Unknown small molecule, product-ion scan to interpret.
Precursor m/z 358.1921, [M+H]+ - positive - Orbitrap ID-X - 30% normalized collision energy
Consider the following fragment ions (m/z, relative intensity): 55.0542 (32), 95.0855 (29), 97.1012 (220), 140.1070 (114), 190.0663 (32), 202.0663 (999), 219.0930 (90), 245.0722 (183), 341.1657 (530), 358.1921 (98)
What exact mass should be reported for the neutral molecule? 357.1853. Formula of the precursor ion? C20H25FN3O2+. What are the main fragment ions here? 341.1657 C20H22FN2O2+, 245.0722 C13H10FN2O2+, 219.0930 C12H12FN2O+, 202.0663 C12H9FNO+, 190.0663 C11H9FNO+, 140.1070 C8H14NO+, 97.1012 C7H13+, 55.0542 C4H7+. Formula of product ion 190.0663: C11H9FNO+. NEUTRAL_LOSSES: H3N (ammonia) to 341.1657. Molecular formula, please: C20H24FN3O2. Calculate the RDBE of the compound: 10. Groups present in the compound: amide, primary amine, benzene ring, pyridine, aryl fluoride. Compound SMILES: CC1(N)CCCCC1C(=O)NCc1ccc(Oc2cccnc2)c(F)c1.
